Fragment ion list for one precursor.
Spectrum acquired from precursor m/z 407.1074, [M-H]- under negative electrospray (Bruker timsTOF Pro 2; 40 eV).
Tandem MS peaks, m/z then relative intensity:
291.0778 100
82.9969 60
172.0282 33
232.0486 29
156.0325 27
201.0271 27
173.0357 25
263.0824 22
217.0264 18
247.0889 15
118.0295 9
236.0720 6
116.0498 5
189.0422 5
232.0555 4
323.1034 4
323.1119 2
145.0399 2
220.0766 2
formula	C22H20N2O4S
groups	ester, amide, methoxy, benzene ring, thiophene
smiles	COC(=O)C(Cc1ccccc1)NC(=O)c1cccc(NC(=O)c2cccs2)c1
